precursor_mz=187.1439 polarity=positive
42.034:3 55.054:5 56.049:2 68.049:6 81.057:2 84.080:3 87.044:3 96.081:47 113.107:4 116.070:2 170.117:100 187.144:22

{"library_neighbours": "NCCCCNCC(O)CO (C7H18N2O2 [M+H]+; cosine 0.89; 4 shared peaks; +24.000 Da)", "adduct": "[M+H]+", "neutral_mass": "186.1368", "formula": "C9H18N2O2", "fragments": "170.117 C9H16NO2+, 113.107 C6H13N2+, 96.081 C6H10N+, 68.049 C4H6N+, 55.054 C4H7+", "smiles": "COC(=O)CCN1CCCC(N)C1", "instrument": "Orbitrap ID-X", "collision_energy": "stepped or merged NCE 20/30/60"}
